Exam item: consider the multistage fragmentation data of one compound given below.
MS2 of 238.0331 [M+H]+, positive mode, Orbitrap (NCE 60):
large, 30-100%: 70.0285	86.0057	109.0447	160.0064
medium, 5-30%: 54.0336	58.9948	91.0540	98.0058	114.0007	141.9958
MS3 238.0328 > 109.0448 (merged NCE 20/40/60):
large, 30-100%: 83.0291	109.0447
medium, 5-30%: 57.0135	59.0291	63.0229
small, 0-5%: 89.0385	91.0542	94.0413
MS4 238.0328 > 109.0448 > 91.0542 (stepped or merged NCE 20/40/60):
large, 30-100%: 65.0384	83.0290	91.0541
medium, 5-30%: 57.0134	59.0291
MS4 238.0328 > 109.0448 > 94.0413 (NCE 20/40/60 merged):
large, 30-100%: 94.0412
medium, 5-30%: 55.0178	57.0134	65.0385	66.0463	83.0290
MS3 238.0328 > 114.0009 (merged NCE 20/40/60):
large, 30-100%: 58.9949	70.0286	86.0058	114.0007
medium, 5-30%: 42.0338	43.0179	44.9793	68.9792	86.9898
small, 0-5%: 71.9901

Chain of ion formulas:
C11H9FNO2S+ -(C4H3NO2S)-> C7H6F+
C11H9FNO2S+ -(C7H5FO)-> C4H4NOS+
Formula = C11H8FNO2S
Smiles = O=C(O)c1cnc(Cc2ccc(F)cc2)s1
